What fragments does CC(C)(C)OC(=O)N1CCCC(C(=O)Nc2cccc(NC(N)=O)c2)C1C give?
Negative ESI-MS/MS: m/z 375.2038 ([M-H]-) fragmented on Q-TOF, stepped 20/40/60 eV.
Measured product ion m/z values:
107.062 (26) / 124.076 (2) / 133.041 (5)
232.146 (39) / 258.125 (7) / 275.152 (17)
332.200 (19) / 358.178 (3) / 375.205 (100)
